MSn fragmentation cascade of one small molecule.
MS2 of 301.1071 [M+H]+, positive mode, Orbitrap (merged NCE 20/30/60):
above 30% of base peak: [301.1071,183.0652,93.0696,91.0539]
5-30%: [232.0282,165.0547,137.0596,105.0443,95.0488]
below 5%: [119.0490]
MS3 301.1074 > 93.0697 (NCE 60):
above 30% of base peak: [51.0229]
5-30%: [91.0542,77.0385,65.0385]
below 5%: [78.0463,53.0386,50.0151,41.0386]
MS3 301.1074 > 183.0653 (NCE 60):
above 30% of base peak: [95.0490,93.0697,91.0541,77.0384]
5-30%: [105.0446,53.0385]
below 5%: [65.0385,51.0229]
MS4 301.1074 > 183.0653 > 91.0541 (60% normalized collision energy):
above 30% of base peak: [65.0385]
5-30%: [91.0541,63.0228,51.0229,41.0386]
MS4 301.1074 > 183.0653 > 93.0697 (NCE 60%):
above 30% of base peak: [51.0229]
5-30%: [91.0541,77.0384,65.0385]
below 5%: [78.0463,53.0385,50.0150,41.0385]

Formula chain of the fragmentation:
C17H17O5+ -(C10H8O5)-> C7H9+
C17H17O5+ -(C8H6O)-> C9H11O4+ -(C2H4O4)-> C7H7+
C17H17O5+ -(C8H6O)-> C9H11O4+ -(C2H2O4)-> C7H9+
{"formula": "C17H16O5", "smiles": "O=C(COC(=O)C1C2CC3OC(=O)C1C3C2)c1ccccc1"}
